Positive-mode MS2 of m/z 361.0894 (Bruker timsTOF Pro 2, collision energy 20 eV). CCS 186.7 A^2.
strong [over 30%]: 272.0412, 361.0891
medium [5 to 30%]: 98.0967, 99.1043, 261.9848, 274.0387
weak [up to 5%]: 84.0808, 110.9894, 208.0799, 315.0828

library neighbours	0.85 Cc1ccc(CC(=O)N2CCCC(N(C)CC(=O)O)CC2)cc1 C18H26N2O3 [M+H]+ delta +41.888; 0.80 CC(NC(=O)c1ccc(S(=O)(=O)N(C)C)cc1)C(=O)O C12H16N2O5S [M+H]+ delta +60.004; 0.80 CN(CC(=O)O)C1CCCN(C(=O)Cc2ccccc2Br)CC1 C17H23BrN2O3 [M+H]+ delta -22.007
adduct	[M+H]+
neutral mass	360.0814
formula	C14H20N2O5S2
fragments	272.0412 C11H14NO3S2+; 99.1043 C6H13N+; 98.0967 C6H12N+
groups	carboxylic acid; amide; sulfonamide; piperidine; thiophene
name	(2S)-2-({5-[(4-methylpiperidin-1-yl)sulfonyl]thiophen-2-yl}formamido)propanoic acid
smiles	C1CN(S(=O)(=O)c2ccc(C(=O)NC(C)C(=O)O)s2)CCC1C
